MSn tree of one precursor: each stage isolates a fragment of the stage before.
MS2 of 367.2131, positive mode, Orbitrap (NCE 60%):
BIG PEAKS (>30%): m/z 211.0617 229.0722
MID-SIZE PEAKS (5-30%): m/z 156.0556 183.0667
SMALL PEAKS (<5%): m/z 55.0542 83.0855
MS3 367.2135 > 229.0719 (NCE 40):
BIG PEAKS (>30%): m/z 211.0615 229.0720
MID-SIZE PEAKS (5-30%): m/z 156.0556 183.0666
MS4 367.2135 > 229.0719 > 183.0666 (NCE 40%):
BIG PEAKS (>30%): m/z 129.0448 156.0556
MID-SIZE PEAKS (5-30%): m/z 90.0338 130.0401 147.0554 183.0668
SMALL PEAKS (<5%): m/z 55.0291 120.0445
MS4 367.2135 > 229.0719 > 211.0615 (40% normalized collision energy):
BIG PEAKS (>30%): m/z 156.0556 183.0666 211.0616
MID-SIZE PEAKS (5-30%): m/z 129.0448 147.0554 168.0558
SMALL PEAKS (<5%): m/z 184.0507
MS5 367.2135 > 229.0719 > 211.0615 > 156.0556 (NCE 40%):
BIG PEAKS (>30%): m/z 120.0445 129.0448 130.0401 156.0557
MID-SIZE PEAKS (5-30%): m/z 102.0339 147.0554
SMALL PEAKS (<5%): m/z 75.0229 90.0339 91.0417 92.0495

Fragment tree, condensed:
C21H27N4O2+ -(C10H18)-> C11H9N4O2+ -(CH2O2)-> C10H7N4+
C21H27N4O2+ -(C10H18)-> C11H9N4O2+ -(H2O)-> C11H7N4O+ -(C2HNO)-> C9H6N3+
Question: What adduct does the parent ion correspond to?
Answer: [M+H]+
Question: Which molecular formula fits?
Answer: C21H26N4O2
Question: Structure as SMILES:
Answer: CCC(C)OC(=O)c1c(N)n(C2CCCCC2)c2nc3ccccc3nc12
